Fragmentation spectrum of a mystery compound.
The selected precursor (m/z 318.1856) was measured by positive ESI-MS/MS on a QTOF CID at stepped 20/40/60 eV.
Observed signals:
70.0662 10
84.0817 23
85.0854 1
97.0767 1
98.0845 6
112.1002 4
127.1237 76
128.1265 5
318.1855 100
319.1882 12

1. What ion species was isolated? [M+H]+
2. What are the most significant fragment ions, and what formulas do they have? 127.1237 C7H15N2+; 84.0817 C5H10N+; 70.0662 C4H8N+
3. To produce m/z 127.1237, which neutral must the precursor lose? C7H13NO3S
4. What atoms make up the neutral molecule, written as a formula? C14H27N3O3S
5. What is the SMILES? CC(C(=O)NCC1CCCCS1(=O)=O)N1CCN(C)CC1
6. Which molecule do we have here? N-[(1,1-dioxo-1lambda6-thian-2-yl)methyl]-2-(4-methylpiperazin-1-yl)propanamide
